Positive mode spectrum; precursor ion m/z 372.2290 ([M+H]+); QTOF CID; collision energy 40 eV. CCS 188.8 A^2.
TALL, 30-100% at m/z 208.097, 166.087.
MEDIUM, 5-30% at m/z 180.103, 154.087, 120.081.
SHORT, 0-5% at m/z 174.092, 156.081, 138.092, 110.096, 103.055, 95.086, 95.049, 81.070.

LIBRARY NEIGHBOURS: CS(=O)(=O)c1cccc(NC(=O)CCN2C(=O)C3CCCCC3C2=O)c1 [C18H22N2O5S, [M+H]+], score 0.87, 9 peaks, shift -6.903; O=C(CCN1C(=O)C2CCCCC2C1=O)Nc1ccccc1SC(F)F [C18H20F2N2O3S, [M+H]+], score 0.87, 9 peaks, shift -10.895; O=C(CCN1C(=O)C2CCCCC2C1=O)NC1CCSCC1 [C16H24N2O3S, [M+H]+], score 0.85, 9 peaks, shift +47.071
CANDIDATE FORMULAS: C19H34NO4P (-2.2 ppm), C21H29N3O3 (+2.2 ppm), C12H34N7O2PS (-4.1 ppm), C13H34ClN7OS (-4.5 ppm), C17H25N9O (+9.5 ppm); 43 CHNOPSFCl formulas within 10 ppm
FORMULA: C21H29N3O3
FRAGMENTS: 208.097 C11H14NO3+, 180.103 C10H14NO2+, 166.087 C9H12NO2+, 156.081 C11H10N+, 154.087 C8H12NO2+, 120.081 C8H10N+
SMILES: CN(C)C(CNC(=O)CCN1C(=O)C2CCCCC2C1=O)c1ccccc1
